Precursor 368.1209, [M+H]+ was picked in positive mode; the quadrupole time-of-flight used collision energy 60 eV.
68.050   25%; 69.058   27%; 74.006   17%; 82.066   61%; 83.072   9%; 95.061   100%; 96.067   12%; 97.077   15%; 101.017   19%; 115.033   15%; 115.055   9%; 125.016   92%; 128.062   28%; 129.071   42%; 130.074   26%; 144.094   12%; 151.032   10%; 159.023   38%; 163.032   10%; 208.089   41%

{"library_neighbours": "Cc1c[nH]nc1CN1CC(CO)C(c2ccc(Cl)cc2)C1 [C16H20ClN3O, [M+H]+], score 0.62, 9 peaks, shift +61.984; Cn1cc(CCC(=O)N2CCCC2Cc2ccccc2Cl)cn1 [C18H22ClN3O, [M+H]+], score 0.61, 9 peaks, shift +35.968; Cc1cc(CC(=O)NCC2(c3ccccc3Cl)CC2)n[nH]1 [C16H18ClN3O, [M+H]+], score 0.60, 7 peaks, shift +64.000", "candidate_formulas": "C14H21Cl2F2N5 (-1.6 ppm), C10H24F2N3O5PS (-1.7 ppm), C17H22ClN3O2S (+4.1 ppm), C15H15F6N3O (+4.6 ppm), C18H23FNO2PS (-9.5 ppm); 109 CHNOPSFCl formulas within 10 ppm", "formula": "C17H22ClN3O2S", "rdbe": "8", "smiles": "Cc1nc(S(=O)(=O)N2CCC(Cc3ccc(Cl)cc3)CC2)cn1C"}
